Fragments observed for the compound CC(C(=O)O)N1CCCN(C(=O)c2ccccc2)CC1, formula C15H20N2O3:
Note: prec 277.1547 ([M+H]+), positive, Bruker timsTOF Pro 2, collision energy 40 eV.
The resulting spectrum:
strong (>30%): 105.0341 77.0392
medium (5-30%): 174.0924
weak (<5%): 127.1239 162.0922
